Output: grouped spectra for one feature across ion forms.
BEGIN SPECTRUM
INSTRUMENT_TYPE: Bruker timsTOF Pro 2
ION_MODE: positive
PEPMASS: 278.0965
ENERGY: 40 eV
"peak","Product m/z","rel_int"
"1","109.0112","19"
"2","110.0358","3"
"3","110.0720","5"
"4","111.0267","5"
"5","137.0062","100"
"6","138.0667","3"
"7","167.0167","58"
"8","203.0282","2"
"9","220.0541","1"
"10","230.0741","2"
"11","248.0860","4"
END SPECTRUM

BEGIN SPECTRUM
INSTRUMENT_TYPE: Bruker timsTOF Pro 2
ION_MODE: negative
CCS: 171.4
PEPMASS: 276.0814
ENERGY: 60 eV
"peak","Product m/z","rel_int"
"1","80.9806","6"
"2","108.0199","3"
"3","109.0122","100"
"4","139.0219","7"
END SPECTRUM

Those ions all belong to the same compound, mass 277.0892 from 278.0965 as [M+H]+, 277.0887 from 276.0814 as [M-H]-.
{"formula": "C13H15N3O2S", "fragments": "from the [M-H]- precursor, 139.0219 C7H7OS-, 109.0122 C6H5S-, 80.9806 C4HS-", "smiles": "CCn1cc(NC(=O)c2cc3c(s2)CCOC3)cn1"}
